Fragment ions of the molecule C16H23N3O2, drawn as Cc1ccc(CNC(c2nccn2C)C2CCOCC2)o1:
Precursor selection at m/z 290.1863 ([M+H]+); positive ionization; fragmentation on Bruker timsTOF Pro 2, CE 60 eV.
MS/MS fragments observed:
# Strong [30-100%]
95.050 [C6H7O+]	149.108 [C9H13N2+]
# Medium [5-30%]
81.045 [C4H5N2+]	83.061 [C4H7N2+]	95.061 [C5H7N2+]	96.068 [C5H8N2+]	120.069 [C7H8N2+]	133.076 [C8H9N2+]	134.084 [C8H10N2+]	147.092 [C9H11N2+]
# Weak [0-5%]
119.061 [C7H7N2+]	121.076 [C7H9N2+]
Ion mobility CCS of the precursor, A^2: 167.1
